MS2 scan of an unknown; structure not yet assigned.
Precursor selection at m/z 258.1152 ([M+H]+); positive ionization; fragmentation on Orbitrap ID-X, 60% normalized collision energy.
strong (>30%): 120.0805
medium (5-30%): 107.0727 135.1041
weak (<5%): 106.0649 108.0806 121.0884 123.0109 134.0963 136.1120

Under [M+H]+, neutral M equals 258.1152 - 1.0073 = 257.1079 Da.
Accurate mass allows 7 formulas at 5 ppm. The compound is C12H19NO3S (-2.5 ppm, 4 rings plus double bonds).
Taking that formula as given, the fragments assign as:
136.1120 C9H14N+, loss of C3H6O3S
135.1041 C9H13N+, loss of C3H7O3S
120.0805 C8H10N+, loss of C4H10O3S
108.0806 C7H10N+, loss of C5H10O3S
107.0727 C7H9N+, loss of C5H11O3S
106.0649 C7H8N+, loss of C5H12O3S
Substructure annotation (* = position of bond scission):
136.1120 *N(CC)c1cccc(C)c1
135.1041 *N(CC)c1cccc(C)c1
108.0806 *N(*)c1cccc(C)c1
107.0727 *N(*)c1cccc(C)c1
Q: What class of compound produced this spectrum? Benzene and substituted derivatives / Toluenes
The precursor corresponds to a C12H19NO3S species with structure CCN(CCCS(=O)(=O)O)c1cccc(C)c1.
